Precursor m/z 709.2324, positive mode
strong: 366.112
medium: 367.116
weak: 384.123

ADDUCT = [2M+Na]+
FORMULA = C19H18FNO4
INSTRUMENT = Bruker timsTOF Pro 2
COLLISION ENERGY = 20 eV
CCS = 291.9
